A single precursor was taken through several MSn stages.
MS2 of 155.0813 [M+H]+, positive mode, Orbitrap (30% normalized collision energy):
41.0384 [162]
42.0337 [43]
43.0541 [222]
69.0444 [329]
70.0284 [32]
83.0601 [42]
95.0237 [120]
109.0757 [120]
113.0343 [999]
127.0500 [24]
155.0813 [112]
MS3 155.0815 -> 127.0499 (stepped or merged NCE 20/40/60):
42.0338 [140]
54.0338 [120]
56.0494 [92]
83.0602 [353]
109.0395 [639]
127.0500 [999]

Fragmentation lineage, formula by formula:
C7H11N2O2+ -(C2H4)-> C5H7N2O2+
- Write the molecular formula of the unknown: C7H10N2O2
- What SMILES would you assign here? CCCn1cc(C(=O)O)cn1
- What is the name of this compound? 1-Propyl-1H-pyrazole-4-carboxylic acid
